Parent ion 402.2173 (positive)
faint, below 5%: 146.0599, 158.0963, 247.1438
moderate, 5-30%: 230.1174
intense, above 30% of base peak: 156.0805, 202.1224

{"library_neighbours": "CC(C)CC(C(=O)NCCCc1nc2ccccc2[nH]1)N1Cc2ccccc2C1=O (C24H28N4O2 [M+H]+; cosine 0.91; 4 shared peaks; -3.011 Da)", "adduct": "[M+H]+", "candidate_formulas": "C17H37ClFN3S2 (-0.3 ppm), C17H28F5N3O2 (-0.4 ppm), C25H27N3O2 (-0.8 ppm); 37 CHNOPSFCl formulas within 5 ppm", "formula": "C25H27N3O2", "class": "Amino acids, peptides, and analogues", "smiles": "c1ccc2[nH]c3c(c2c1)CN(C(=O)C(CC(C)C)N1Cc2ccccc2C1=O)CC3", "instrument": "Orbitrap ID-X", "collision_energy": "NCE 30"}
